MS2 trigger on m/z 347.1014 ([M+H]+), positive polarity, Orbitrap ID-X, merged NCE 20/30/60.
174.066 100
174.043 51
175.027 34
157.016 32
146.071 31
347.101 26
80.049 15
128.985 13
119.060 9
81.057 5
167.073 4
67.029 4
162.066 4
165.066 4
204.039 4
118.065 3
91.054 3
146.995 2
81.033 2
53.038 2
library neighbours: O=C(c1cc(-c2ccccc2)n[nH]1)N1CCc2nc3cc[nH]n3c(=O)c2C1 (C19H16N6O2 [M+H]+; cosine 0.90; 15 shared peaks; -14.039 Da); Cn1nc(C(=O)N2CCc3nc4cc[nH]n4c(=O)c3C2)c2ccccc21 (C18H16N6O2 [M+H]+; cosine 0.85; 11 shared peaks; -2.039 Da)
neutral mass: 346.0945
formula: C15H15ClN6O2
fragments: 174.066 C9H8N3O+; 174.043 C6H9ClN3O+; 162.066 C8H8N3O+; 157.016 C6H6ClN2O+; 146.071 C8H8N3+; 128.985 C4H2ClN2O+; 80.049 C5H6N+; 67.029 C3H3N2+
smiles: CCn1cc(Cl)c(C(=O)N2CCc3nc4cc[nH]n4c(=O)c3C2)n1
